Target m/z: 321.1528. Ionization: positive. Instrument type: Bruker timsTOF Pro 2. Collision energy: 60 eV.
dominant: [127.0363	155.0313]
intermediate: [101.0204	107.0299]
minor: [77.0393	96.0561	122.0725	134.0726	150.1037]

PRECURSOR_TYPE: [M+H]+. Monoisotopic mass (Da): 320.1449. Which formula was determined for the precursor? C16H19F2N4O+. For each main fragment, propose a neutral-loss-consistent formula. 155.0313 C8H5F2O+, 127.0363 C7H5F2+. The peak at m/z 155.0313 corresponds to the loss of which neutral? C8H14N4. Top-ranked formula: C16H18F2N4O. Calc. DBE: 9. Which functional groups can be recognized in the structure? amide, benzene ring, piperidine, aryl fluoride. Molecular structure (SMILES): Cc1nc(C2CCCCN2C(=O)c2cc(F)c(C)cc2F)n[nH]1.
